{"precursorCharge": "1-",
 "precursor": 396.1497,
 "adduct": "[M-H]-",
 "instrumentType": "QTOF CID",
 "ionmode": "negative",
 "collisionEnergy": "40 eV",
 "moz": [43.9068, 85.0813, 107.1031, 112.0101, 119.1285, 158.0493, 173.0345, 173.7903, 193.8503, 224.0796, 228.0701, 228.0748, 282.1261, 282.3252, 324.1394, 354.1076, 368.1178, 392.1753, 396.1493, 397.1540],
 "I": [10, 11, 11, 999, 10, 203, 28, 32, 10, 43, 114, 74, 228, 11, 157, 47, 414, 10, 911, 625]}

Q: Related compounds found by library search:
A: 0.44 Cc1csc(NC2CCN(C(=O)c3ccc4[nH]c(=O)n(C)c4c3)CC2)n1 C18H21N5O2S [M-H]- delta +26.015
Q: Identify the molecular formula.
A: C20H23N5O2S
Q: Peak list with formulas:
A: 368.1178 C18H18N5O2S-, 282.1261 C16H16N3O2-, 112.0101 C4H4N2S-
Q: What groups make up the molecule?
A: amide; benzene ring; piperidine; imidazole; thiazole
Q: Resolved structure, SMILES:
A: Cc1csc(NC2CCN(C(=O)c3ccc4c(c3)[nH]c(=O)n4C3CC3)CC2)n1
